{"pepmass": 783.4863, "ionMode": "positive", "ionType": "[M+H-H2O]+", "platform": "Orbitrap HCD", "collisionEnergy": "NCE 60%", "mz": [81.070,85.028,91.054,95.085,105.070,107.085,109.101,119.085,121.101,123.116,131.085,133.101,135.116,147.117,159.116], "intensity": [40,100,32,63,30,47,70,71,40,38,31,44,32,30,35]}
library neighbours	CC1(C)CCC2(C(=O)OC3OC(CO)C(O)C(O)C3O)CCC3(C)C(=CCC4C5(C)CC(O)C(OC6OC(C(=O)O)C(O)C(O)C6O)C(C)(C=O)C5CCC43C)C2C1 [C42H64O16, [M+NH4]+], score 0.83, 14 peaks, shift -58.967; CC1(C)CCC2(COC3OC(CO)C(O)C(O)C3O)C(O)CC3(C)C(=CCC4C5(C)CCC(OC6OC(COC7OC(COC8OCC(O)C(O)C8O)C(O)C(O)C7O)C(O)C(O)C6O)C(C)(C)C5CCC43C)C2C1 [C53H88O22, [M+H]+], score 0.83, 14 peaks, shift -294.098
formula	C42H72O14
class	Lipids and lipid-like molecules > Steroids and steroid derivatives > Steroidal glycosides
groups	alcohol, glycoside, steroid-type tetracycle
name	Mogroside II-A2
smiles	CC(CCC(O)C(C)(C)O)C1CCC2(C)C3CC=C4C(CCC(OC5OC(COC6OC(CO)C(O)C(O)C6O)C(O)C(O)C5O)C4(C)C)C3(C)C(O)CC12C
